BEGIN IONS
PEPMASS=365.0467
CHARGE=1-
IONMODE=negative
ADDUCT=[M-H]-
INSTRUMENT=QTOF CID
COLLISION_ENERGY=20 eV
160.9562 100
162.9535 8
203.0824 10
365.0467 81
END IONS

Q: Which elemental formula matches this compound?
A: C17H16Cl2N2O3
Q: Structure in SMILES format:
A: O=C(O)c1cccnc1CN1CCC(Oc2ccc(Cl)c(Cl)c2)C1
Q: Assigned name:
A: 2-{[3-(3,4-dichlorophenoxy)pyrrolidin-1-yl]methyl}pyridine-3-carboxylic acid
